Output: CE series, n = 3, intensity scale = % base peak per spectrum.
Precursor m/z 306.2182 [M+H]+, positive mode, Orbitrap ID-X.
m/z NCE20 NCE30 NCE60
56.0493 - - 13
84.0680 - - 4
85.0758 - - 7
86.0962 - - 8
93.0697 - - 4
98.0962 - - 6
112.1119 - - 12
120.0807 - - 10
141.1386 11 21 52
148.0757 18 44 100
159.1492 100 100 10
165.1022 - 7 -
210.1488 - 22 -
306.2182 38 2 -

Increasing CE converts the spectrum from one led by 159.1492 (C8H19N2O+) to one led by 148.0757 (C9H10NO+).
Peak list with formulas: 159.1492 C8H19N2O+, 148.0757 C9H10NO+, 141.1386 C8H17N2+, 112.1119 C7H14N+, 56.0493 C3H6N+. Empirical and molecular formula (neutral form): C17H27N3O2. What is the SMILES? CC(C)(O)CN1CCN(C(=O)c2cc3c([nH]2)CCCC3)CC1.
